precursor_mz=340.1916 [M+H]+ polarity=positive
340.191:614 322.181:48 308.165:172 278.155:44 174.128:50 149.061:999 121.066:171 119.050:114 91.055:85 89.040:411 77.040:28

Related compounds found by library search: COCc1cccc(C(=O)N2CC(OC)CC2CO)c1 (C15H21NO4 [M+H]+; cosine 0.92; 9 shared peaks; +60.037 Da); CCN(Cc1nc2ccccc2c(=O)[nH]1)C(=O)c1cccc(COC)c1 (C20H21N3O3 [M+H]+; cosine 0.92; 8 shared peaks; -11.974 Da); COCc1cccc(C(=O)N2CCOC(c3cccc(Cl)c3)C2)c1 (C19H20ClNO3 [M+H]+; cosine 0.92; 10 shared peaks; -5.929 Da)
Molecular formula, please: C21H25NO3
Top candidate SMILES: c1ccc(COC)cc1C(=O)N1CCC(c2ccccc2)C(CO)C1
Instrument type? Bruker timsTOF Pro 2
Energy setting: stepped 20/40/60 eV
Collision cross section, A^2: 184.9
